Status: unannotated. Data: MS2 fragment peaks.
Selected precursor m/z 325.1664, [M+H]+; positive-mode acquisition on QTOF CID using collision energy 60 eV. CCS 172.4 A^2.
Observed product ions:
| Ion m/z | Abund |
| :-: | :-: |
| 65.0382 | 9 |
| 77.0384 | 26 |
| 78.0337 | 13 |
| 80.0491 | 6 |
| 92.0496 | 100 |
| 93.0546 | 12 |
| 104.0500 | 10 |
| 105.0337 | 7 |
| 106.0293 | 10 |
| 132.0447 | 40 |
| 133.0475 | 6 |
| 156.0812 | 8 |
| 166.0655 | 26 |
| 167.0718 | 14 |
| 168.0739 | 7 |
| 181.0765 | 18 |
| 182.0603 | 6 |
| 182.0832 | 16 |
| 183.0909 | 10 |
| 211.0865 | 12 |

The [M+H]+ assignment implies a neutral mass of 325.1664 - 1.0073 = 324.1591 Da.
My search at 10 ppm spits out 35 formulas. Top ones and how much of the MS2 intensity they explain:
C18H20N4O2 +1.5 ppm, 96%
C11H17FN10O +6.3 ppm, 95%
C15H24N4O2S -8.9 ppm, 79%
C13H18F2N8 -9.6 ppm, 80%
C14H16N10 +9.8 ppm, 92%
Taking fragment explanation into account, C18H20N4O2 ranks highest (+1.5 ppm; RDBE 11).
Can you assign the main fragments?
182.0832 C12H10N2+, loss of C6H11N2O2
181.0765 C12H9N2+, loss of C6H12N2O2
167.0718 C12H9N+, loss of C6H12N3O2
166.0655 C12H8N+, loss of C6H13N3O2
132.0447 C8H6NO+, loss of C10H15N3O
92.0496 C6H6N+, loss of C12H15N3O2
77.0384 C6H5+, loss of C12H16N4O2; phenyl
For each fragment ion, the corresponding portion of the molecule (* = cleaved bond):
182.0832 *c1ccccc1NCc1cccnc1
181.0765 *c1ccccc1NCc1cccnc1
132.0447 *CNc1ccccc1C(*)=O
92.0496 *Cc1cccnc1
Here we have N-(1-methyl-2-oxopyrrolidin-3-yl)-2-{[(pyridin-3-yl)methyl]amino}benzamide, C18H20N4O2, whose SMILES is c1(CNc2ccccc2C(=O)NC2CCN(C)C2=O)cccnc1.
Similar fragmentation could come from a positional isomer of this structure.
